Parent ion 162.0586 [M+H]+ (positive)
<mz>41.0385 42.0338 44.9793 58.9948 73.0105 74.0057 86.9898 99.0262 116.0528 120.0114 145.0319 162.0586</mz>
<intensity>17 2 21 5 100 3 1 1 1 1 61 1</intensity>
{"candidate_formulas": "C4H5F2N5 (+0.1 ppm), C6H11NO2S (+1.7 ppm)", "formula": "C6H11NO2S", "fragments": "145.0319 C6H9O2S+, 73.0105 C3H5S+, 58.9948 C2H3S+, 44.9793 CHS+, 41.0385 C3H5+", "class": "Organic acids and derivatives > Carboxylic acids and derivatives > Amino acids, peptides, and analogues", "np_class": "Amino acids and Peptides; Small peptides", "smiles": "C=CCSCC(N)C(=O)O", "name": "S-allyl-L-cysteine", "reported_from": "Allium sativum, Allium tuberosum", "instrument": "Orbitrap ID-X", "collision_energy": "stepped or merged NCE 15/20/60"}
